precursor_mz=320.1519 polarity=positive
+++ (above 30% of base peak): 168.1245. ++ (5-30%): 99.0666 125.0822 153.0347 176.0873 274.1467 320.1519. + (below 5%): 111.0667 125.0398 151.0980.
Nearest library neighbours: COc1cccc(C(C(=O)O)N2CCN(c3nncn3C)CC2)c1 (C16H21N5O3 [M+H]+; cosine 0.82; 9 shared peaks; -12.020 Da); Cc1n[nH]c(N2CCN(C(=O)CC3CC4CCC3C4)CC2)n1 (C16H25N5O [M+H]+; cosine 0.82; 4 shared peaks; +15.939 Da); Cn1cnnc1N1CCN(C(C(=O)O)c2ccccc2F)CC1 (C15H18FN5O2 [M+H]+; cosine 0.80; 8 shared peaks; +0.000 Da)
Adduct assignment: [M+H]+
What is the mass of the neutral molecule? 319.1445
Which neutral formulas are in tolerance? C15H18FN5O2 (+0.5 ppm), C11H23F2NO7 (+1.1 ppm), C12H22ClF4N3 (+2.5 ppm), C18H17N5O (+4.1 ppm); 16 CHNOPSFCl formulas within 5 ppm
Predicted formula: C15H18FN5O2
Groups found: carboxylic acid, tertiary amine, benzene ring, piperazine, aryl fluoride
Which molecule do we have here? 2-(4-fluorophenyl)-2-[4-(4-methyl-4H-1,2,4-triazol-3-yl)piperazin-1-yl]acetic acid
Which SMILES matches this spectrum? Cn1cnnc1N1CCN(C(C(=O)O)c2ccc(F)cc2)CC1
MS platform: Orbitrap ID-X
Which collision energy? NCE 30
